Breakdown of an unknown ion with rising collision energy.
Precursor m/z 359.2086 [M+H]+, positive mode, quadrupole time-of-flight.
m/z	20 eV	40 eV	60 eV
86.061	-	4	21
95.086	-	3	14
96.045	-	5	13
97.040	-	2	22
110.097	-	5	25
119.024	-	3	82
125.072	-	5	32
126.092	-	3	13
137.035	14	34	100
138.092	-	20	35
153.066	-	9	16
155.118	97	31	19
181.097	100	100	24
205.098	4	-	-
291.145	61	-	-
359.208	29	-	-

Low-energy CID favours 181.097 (C9H13N2O2+), whereas high-energy CID favours 137.035 (C6H5N2O2+).
Fragments	291.145 C14H19N4O3+; 181.097 C9H13N2O2+; 155.118 C8H15N2O+; 153.066 C7H9N2O2+; 138.092 C8H12NO+; 137.035 C6H5N2O2+; 126.092 C7H12NO+; 125.072 C6H9N2O+
Formula	C19H26N4O3
Smiles	O=C(Nc1ccc(OC2CCCC2)nc1)N1CCC(N2CCCC2=O)C1
